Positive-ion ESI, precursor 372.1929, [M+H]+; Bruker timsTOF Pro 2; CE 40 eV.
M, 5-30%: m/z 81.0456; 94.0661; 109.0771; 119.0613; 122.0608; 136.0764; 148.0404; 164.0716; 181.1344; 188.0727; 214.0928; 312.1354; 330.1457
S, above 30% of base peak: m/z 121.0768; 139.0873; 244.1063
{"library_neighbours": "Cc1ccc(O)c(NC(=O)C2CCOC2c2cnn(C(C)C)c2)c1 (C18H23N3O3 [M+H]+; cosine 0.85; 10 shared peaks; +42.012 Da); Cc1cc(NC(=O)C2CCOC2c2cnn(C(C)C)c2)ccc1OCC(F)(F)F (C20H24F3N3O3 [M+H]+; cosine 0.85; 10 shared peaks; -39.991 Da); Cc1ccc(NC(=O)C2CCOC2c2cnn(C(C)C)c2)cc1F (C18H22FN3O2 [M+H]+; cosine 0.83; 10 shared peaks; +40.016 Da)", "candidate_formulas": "C23H24F3N (-1.2 ppm), C17H32ClF2NOS (-1.3 ppm), C18H30FN3S2 (-2.4 ppm), C20H25N3O4 (+3.0 ppm), C16H27FN5O2P (-8.1 ppm); 58 CHNOPSFCl formulas within 10 ppm", "formula": "C20H25N3O4", "smiles": "CC(C)n1cc(C2OCCC2C(=O)Nc2ccc(OC3COC3)cc2)cn1"}
